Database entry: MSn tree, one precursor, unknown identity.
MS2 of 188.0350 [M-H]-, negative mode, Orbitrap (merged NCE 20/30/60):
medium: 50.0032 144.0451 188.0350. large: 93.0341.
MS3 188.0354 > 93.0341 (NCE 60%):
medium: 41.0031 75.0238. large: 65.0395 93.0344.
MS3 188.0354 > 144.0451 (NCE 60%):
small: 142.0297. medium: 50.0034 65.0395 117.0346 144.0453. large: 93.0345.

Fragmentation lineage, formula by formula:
C10H6NO3- -(C4HNO2)-> C6H5O-
C10H6NO3- -(CO2)-> C9H6NO-
Question: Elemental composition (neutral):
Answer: C10H7NO3
Question: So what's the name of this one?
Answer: alpha-cyano-4-hydroxycinnamic acid
Question: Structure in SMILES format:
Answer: N#CC(=Cc1ccc(O)cc1)C(=O)O
